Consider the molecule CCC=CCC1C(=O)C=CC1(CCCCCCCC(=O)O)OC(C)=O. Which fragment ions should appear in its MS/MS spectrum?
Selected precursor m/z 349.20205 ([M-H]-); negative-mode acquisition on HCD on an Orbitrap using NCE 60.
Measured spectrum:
strong (>30%): 59.01353 [C2H3O2-]
medium (5-30%): 163.11273 [C11H15O-] 125.09696 [C8H13O-] 119.04990 [C8H7O-] 109.06583 [C7H9O-] 97.06568 [C6H9O-] 41.00309 [C2HO-]
